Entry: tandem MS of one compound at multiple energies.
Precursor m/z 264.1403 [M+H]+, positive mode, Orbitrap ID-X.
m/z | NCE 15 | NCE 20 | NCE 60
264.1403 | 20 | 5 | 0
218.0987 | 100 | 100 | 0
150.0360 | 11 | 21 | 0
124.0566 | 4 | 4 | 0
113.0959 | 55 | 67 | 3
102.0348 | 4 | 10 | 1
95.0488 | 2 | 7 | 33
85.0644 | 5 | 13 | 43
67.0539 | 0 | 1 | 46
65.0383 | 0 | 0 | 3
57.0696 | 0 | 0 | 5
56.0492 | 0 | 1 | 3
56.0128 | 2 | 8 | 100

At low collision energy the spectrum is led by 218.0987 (C10H14F2NO2+); at high energy, 56.0128 (C2H2NO+) takes over.
Which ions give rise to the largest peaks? 218.0987 C10H14F2NO2+; 150.0360 C5H6F2NO2+; 113.0959 C7H13O+; 102.0348 C4H5FNO+; 95.0488 C6H7O+; 85.0644 C5H9O+; 67.0539 C5H7+; 56.0128 C2H2NO+. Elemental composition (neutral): C12H19F2NO3. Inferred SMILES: CCOC1(C(=O)N2CC(OC(F)F)C2)CCCC1.
